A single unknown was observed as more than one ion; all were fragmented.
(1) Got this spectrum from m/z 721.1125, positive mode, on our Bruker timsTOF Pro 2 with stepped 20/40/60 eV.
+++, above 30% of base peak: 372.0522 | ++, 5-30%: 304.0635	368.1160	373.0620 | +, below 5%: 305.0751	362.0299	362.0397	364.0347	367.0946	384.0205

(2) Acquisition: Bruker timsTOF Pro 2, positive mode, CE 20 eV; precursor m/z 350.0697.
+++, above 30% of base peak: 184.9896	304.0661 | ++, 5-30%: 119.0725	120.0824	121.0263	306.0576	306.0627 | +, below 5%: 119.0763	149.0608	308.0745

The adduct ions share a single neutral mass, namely 349.0616 from 721.1125 as [2M+Na]+, 349.0624 from 350.0697 as [M+H]+.
FORMULA	C16H15NO6S
FRAGMENTS	from the [M+H]+ precursor, 304.0661 C15H14NO4S+, 184.9896 C7H5O4S+, 149.0608 C9H9O2+, 120.0824 C8H10N+
SMILES	O=S(=O)(NC(Cc1ccccc1)C(=O)O)c1cccc2c1OCO2
